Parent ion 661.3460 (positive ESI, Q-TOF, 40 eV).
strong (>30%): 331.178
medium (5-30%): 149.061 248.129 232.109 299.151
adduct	[2M+H]+
formula	C17H22N4O3
precursor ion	C34H45N8O6+
groups	amide, methoxy, benzene ring, pyrrolidine
smiles	COCc1cccc(C(=O)N2CC(OC)CC2c2nncn2C)c1
name	3-[(2S,4R)-4-methoxy-1-[3-(methoxymethyl)benzoyl]pyrrolidin-2-yl]-4-methyl-4H-1,2,4-triazole
